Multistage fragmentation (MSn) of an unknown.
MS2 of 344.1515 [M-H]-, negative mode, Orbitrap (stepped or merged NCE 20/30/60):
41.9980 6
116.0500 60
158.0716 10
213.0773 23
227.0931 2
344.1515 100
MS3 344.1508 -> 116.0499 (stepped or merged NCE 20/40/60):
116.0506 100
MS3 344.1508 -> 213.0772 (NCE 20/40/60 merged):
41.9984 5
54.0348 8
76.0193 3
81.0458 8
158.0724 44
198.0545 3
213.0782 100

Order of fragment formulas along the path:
C20H18N5O- -(C12H12N4O)-> C8H6N-
C20H18N5O- -(C9H9N)-> C11H9N4O-
formula: C20H19N5O
smiles: Cn1nccc1-c1ccc(CNC(=O)Cn2ccc3ccccc32)cn1
